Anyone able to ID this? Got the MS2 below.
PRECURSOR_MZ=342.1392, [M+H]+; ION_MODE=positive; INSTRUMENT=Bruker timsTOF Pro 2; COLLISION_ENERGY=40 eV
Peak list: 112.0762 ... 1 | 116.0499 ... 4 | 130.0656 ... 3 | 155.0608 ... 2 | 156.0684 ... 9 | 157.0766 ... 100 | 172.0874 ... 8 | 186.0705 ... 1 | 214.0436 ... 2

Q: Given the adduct [M+H]+, what is the neutral mass? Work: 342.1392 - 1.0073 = 341.1319 Da.
Elemental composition C17H19N5OS (+2.6 ppm, RDBE 11), picked from 55 formulas within 10 ppm.
Observed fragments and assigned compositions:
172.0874 C10H10N3+, loss of C7H10N2OS
157.0766 C10H9N2+, loss of C7H11N3OS
156.0684 C10H8N2+, loss of C7H12N3OS
Which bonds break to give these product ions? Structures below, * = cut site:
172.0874 *NCc1ccccc1-c1ncc[nH]1
157.0766 *Cc1ccccc1-c1ncc[nH]1
156.0684 *Cc1ccccc1-c1ncc[nH]1
Identified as c1ccc(-c2ncc[nH]2)c(CNc2nc(C3CCOCC3)ns2)c1 (molecular formula C17H19N5OS).
